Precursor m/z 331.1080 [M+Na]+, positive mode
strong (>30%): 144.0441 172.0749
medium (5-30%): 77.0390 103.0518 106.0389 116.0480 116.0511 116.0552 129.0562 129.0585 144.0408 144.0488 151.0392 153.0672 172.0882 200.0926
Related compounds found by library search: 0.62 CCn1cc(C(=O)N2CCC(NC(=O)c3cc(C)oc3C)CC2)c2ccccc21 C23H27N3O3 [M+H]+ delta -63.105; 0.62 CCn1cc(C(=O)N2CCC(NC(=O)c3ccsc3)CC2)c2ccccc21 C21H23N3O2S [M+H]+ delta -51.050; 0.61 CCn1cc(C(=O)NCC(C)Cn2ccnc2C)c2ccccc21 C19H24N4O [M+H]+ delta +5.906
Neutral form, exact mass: 308.1195
Which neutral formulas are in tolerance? C15H20N2O3S (-2.2 ppm), C17H21ClO3 (+2.8 ppm), C16H21O4P (+3.4 ppm); 41 CHNOPSFCl formulas within 10 ppm
Molecular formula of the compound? C15H20N2O3S
Molecular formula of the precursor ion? C15H20N2NaO3S+
Main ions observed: 172.0882 C12H12O+, 172.0749 C11H10NO+, 144.0488 C6H10NOS+, 144.0441 C9H6NO+, 144.0408 C7H7NNaO+, 116.0480 C6H7NNa+, 106.0389 C5H7NaO+, 77.0390 C6H5+
Inferred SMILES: CS(=O)(=O)N1CCC(C(=O)N2CCc3ccccc32)CC1
Instrument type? Bruker timsTOF Pro 2
Which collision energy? 60 eV
Collision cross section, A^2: 176.4
